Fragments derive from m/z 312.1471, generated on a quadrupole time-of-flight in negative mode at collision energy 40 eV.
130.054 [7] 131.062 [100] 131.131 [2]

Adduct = [M-H]-
Neutral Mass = 313.1539
Candidate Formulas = C16H19N5O2 (+1.6 ppm), C16H27NOS2 (+3.1 ppm), C13H23N5O2S (-9.2 ppm), C13H29ClNO3P (-9.5 ppm), C11H17F2N9 (-10.0 ppm); 27 CHNOPSFCl formulas within 10 ppm
Formula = C16H19N5O2
Fragments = 131.062 C8H7N2-
Smiles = O=C(CCNC(=O)C1CCC1)Nc1ccccc1-n1ccnn1
